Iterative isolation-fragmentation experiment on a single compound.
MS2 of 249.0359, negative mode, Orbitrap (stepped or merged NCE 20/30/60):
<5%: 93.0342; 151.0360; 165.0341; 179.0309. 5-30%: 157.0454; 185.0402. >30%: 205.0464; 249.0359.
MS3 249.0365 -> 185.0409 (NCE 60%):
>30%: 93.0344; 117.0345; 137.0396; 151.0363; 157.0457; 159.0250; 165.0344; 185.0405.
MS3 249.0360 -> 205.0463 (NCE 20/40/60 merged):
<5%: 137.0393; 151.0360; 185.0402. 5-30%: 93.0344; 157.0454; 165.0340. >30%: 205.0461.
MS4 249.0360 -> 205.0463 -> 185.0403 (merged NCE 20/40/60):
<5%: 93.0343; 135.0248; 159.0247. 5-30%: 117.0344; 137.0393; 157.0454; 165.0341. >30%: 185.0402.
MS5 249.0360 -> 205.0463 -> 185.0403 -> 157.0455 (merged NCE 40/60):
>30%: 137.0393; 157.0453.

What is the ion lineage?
C13H7F2O3- -(CHFO2)-> C12H6FO-
C13H7F2O3- -(CO2)-> C12H7F2O- -(FH)-> C12H6FO- -(CO)-> C11H6F-
Adduct	[M-H]-
Formula	C13H8F2O3
Class	Benzenoids > Benzene and substituted derivatives > Biphenyls and derivatives
Smiles	O=C(O)c1cc(-c2ccc(F)cc2F)ccc1O
Name	diflunisal
